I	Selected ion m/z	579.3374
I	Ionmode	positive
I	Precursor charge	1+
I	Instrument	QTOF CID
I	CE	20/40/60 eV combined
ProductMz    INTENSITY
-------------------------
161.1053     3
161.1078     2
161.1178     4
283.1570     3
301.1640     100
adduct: [2M+Na]+
formula: C14H22N4O2
groups: alcohol, urea, pyridine, pyrrolidine
smiles: CC(CO)NC(=O)NCc1ccc(N2CCCC2)nc1
